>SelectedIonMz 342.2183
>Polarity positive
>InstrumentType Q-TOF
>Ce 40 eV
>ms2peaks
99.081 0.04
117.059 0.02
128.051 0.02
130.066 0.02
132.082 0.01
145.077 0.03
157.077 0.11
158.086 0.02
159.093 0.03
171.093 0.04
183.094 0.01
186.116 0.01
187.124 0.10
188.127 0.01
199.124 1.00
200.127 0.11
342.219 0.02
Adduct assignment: [M+H]+. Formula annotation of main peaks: 199.124 C13H15N2+, 187.124 C12H15N2+, 171.093 C11H11N2+, 157.077 C10H9N2+, 99.081 C6H11O+. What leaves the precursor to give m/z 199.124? C7H13NO2. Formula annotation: C20H27N3O2. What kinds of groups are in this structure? amide; benzene ring; pyrazole. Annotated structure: CC(C)c1nn(-c2ccccc2)cc1CNC(=O)C1(C)CCCOC1.
